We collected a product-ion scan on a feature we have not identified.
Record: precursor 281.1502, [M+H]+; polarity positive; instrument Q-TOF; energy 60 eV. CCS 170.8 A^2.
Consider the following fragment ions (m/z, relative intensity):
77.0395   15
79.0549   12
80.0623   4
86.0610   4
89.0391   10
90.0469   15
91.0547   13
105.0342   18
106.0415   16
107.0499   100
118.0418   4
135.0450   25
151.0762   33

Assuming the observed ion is [M+H]+, M is 281.1502 - 1.0073 = 280.1429 Da.
A 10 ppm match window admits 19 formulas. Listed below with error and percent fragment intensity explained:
C14H20N2O4 +2.2 ppm, 100%
C8H21N6O3P +5.9 ppm, 27%
C12H17FN6O -6.7 ppm, 78%
C14H21ClN4 -9.1 ppm, 82%
Unlike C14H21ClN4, C14H20N2O4 can explain m/z 86.0610, namely as C4H8NO+.
Top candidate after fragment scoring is C14H20N2O4 at +2.2 ppm with RDBE 6.
Explained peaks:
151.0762 C9H11O2+, loss of C5H10N2O2
135.0450 C8H7O2+, loss of C6H14N2O2
107.0499 C7H7O+, loss of C7H14N2O3; hydroxybenzyl
106.0415 C7H6O+, loss of C7H15N2O3
105.0342 C7H5O+, loss of C7H16N2O3
Cleaved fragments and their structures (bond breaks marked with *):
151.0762 *Cc1ccc(OC)c(OC)c1
135.0450 *c1ccc(OC)c(OC)c1
The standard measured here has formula C14H20N2O4 and structure COc1ccc(CNC(=O)C2CC(O)CN2)cc1OC.
